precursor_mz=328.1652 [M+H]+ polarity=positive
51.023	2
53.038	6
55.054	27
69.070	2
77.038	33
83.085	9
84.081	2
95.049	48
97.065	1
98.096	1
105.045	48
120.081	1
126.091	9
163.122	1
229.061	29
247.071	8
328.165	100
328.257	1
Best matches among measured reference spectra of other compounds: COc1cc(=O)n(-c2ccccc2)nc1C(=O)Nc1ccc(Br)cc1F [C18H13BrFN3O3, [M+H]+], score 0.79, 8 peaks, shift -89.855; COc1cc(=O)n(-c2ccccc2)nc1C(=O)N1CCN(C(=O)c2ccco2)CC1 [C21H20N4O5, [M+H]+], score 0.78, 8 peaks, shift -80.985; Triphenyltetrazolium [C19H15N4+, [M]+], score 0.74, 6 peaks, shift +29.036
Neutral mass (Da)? 327.1583
What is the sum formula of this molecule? C18H21N3O3
Informative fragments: 84.081 = tetrahydropyridinium (piperidine type), 77.038 = phenyl
Can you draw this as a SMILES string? COc1cc(=O)n(-c2ccccc2)nc1C(=O)N1CCC(C)CC1
Instrument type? Orbitrap ID-X
Which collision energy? NCE 20/45/60 merged
